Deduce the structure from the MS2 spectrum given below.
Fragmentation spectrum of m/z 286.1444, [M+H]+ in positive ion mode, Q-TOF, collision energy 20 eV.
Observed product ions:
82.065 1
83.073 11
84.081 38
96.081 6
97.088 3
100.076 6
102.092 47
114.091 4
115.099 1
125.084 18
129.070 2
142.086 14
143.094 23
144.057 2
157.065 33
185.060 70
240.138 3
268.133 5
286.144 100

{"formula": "C17H19NO3", "smiles": "O=C(COc1cccc2ccccc12)N1CCCC(O)C1"}
